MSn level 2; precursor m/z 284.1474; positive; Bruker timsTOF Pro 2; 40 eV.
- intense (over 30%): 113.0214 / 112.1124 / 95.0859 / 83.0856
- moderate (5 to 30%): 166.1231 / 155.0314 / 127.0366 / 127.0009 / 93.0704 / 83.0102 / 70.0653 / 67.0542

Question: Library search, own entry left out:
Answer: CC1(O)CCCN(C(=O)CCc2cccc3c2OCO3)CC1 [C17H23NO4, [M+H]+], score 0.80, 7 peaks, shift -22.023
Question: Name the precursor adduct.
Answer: [M+H]+
Question: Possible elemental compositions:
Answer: C15H22FNOS (-1.7 ppm), C12H20F3NO3 (+2.1 ppm), C10H25N3O2S2 (+4.6 ppm); 15 CHNOPSFCl formulas within 10 ppm
Question: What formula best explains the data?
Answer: C12H20F3NO3
Question: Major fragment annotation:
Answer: 155.0314 C5H6F3O2+, 113.0214 C3H4F3O+, 112.1124 C7H14N+, 95.0859 C7H11+, 83.0856 C6H11+
Question: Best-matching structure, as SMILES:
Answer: CC1(O)CCCN(C(=O)CCOCC(F)(F)F)CC1
